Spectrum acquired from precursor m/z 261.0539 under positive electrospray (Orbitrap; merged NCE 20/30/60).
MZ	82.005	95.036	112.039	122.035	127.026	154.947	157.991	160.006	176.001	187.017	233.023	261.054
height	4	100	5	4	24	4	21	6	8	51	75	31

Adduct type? [M+H]+. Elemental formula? C9H12N2O5S. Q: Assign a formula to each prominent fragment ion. 233.023 C7H9N2O5S+, 187.017 C6H7N2O3S+, 95.036 C5H5NO+. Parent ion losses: C2H4 (ethylene) to 233.023. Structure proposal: n1cc(S(=O)(=O)NCC(=O)O)ccc1OCC.
